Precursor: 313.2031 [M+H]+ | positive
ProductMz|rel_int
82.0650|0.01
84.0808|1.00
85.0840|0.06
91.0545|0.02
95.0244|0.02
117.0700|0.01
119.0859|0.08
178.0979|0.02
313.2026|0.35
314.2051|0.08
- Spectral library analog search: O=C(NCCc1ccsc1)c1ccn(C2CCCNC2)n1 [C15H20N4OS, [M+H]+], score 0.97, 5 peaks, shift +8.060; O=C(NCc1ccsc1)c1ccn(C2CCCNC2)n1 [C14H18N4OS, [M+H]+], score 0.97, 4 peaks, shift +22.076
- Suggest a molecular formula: C18H24N4O
- Assign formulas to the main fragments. 119.0859 C9H11+; 84.0808 C5H10N+
- Contained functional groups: amide, secondary amine, benzene ring, piperidine, pyrazole
- Candidate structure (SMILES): Cc1ccccc1C(C)NC(=O)c1ccn(C2CCCNC2)n1
- Instrument: Bruker timsTOF Pro 2
- CE: 20/40/60 eV combined
- CCS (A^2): 184.4
